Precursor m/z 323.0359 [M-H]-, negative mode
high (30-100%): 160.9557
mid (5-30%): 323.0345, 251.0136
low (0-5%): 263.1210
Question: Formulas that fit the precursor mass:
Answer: C15H14Cl2N2O2 (-0.2 ppm), C13H10ClFN4O3 (+1.9 ppm), C9H18ClFO7S (-4.3 ppm); 55 CHNOPSFCl formulas within 5 ppm
Question: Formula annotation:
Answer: C15H14Cl2N2O2
Question: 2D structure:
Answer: CC(Oc1ccc(Cl)cc1Cl)C(=O)NCc1ccncc1
Question: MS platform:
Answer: Orbitrap ID-X
Question: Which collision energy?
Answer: NCE 15
